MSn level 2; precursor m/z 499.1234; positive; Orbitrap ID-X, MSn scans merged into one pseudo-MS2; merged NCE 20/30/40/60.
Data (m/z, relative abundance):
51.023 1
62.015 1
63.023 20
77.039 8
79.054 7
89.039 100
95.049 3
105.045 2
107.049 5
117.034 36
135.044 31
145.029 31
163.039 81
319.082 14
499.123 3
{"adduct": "[M+H-H2O]+", "formula": "C25H24O12", "name": "Dicaffeoylquinic acid", "smiles": "O=C(C=Cc1ccc(O)c(O)c1)OC1CC(O)(C(=O)O)CC(OC(=O)C=Cc2ccc(O)c(O)c2)C1O"}
